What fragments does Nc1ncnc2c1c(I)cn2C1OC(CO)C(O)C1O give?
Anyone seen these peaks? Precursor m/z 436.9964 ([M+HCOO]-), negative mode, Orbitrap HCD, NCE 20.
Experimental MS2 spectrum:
m/z & abundance \\
44.9979 & 20 \\
258.9477 & 73 \\
390.9895 & 100 \\
